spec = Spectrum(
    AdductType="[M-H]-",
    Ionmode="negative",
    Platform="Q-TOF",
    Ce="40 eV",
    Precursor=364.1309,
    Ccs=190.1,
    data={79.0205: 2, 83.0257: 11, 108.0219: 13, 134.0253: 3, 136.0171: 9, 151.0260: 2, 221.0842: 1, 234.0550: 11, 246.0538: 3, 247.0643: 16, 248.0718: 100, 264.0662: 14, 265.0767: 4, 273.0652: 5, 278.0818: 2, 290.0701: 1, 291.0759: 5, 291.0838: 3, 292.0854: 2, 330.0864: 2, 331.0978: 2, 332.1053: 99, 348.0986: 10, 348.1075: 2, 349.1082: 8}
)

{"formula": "C20H19N3O4", "smiles": "COc1ccc(O)cc1C(=O)N1Cc2ccccc2CC1c1nnc(C)o1"}
